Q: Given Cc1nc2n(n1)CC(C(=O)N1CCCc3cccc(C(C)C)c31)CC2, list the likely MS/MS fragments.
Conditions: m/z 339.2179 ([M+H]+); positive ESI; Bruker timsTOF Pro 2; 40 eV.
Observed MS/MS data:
# major (>30%)
110.072 [C5H8N3+] 136.088 [C7H10N3+] 146.097 [C10H12N+] 184.113 [C13H14N+] 188.108 [C12H14NO+] 200.108 [C13H14NO+] 297.172 [C17H21N4O+] 339.219 [C20H27N4O+]
# moderate (5-30%)
134.097 [C9H12N+] 164.083 [C8H10N3O+] 188.144 [C13H18N+] 230.155 [C15H20NO+]
Collision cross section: 183.3
